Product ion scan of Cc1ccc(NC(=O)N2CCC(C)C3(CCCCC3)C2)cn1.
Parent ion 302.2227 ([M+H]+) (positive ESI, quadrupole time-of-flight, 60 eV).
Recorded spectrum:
80.049 = 0.07
91.029 = 0.02
92.049 = 0.05
107.060 = 0.05
119.024 = 0.08
134.047 = 0.02
135.056 = 1.00
